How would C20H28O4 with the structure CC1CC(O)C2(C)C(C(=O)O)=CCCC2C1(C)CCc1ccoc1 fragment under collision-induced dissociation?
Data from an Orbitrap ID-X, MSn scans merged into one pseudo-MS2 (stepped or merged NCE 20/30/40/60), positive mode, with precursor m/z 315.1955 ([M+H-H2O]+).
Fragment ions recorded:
s (over 30%) at m/z 79.0541	125.0592	269.1901	297.1853	315.1960.
m (5 to 30%) at m/z 67.0541	77.0386	81.0331	81.0697	91.0541	93.0696	95.0489	97.0646	105.0696	119.0853	128.0621.
